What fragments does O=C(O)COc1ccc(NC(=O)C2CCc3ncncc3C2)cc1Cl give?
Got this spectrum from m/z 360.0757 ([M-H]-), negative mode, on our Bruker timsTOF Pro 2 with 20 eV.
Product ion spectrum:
HIGH, > 30 %: 302.070 [C15H13ClN3O2-] 301.062. MID, 5–30 %: 360.075 [C17H15ClN3O4-] 316.086 [C16H15ClN3O2-]. LOW, ≤ 5 %: 280.109 [C16H14N3O2-] 324.098 [C17H14N3O4-] 257.048 [C14H10ClN2O-] 167.985 [C7H3ClNO2-].
